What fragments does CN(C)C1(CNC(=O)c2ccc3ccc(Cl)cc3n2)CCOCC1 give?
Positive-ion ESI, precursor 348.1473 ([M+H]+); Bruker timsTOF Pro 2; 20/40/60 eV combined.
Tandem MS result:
Ion m/z,RA,ion
97.065,176,C6H9O+
127.042,34,C9H5N+
162.011,999,C9H5ClN+
180.022,63,
190.006,80,C10H5ClNO+
207.033,122,C10H8ClN2O+
255.069,54,C15H12ClN2+
273.079,122,C15H14ClN2O+
285.079,64,C16H14ClN2O+
303.089,963,C16H16ClN2O2+
348.147,600,C18H23ClN3O2+
